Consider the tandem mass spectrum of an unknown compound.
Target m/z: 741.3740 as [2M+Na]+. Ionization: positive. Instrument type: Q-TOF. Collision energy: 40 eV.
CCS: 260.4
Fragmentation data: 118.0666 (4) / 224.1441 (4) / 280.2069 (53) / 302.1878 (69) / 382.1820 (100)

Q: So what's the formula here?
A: C21H29NO2S
Q: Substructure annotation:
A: aniline nitrogen, benzene ring
Q: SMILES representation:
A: CS(=O)(=O)Cc1ccccc1NCc1c(C)cc(C(C)(C)C)cc1C
